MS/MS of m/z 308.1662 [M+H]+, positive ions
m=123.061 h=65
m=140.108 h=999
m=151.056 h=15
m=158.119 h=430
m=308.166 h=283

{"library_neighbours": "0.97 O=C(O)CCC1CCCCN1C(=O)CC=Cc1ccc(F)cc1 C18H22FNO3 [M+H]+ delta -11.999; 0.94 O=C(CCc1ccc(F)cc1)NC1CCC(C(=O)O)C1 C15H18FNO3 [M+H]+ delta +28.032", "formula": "C17H22FNO3", "precursor_ion": "C17H23FNO3+", "smiles": "O=C(O)CCC1CCCCN1C(=O)CCc1ccccc1F", "instrument": "Bruker timsTOF Pro 2", "collision_energy": "20 eV", "ccs": "166.3"}
